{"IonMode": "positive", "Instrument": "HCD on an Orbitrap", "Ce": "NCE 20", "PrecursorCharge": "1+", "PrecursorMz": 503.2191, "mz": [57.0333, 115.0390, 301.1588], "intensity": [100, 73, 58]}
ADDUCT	[M+H-H2O]+
FORMULA	C28H37ClO7
CLASS	Lipids and lipid-like molecules > Steroids and steroid derivatives > Pregnane steroids
SMILES	CCC(=O)OCC(=O)C1(OC(=O)CC)C(C)CC2C3CCC4=CC(=O)C=CC4(C)C3(Cl)C(O)CC21C
NAME	Beclomethasone dipropionate
